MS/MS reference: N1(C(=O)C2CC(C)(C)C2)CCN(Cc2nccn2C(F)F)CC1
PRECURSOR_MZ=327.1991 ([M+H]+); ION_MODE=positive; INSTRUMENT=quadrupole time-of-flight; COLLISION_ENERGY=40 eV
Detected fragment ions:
83.086=19 [C6H11+]|99.092=100 [C5H11N2+]|111.081=5 [C7H11O+]|131.041=2 [C5H5F2N2+]|154.123=10 [C9H16NO+]|180.138=2 [C11H18NO+]|209.165=75 [C12H21N2O+]
Ion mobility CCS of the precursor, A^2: 177.6
